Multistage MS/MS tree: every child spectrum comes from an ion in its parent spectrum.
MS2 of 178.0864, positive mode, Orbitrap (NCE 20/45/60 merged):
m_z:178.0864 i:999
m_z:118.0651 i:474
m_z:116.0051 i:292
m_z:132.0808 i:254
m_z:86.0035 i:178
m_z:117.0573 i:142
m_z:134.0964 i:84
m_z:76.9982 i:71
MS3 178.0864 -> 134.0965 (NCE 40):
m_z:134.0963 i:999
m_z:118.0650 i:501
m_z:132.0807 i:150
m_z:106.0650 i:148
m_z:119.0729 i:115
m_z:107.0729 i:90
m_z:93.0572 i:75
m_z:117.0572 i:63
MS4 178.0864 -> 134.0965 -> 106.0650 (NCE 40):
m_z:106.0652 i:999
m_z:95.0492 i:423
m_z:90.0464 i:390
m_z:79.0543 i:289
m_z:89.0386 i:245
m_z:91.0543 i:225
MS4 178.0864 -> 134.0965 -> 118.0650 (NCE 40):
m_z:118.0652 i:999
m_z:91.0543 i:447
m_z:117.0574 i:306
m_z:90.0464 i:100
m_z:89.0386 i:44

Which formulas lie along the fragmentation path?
C10H12NO2+ -(CO2)-> C9H12N+ -(C2H4)-> C7H8N+
C10H12NO2+ -(CO2)-> C9H12N+ -(CH4)-> C8H8N+
{"adduct": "[M+H]+", "formula": "C10H11NO2", "smiles": "Cc1ccncc1C1CC1C(=O)O"}
